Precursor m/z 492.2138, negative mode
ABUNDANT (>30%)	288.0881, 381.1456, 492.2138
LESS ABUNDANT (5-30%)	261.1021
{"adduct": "[M-H]-", "formula": "C28H27N7O2", "smiles": "CN(C)CC=CC(=O)Nc1cccc(C(=O)Nc2ccc(Nc3nccc(-c4cccnc4)n3)cc2)c1", "name": "JNK-IN-7", "instrument": "Orbitrap ID-X", "collision_energy": "merged NCE 20/30/60"}
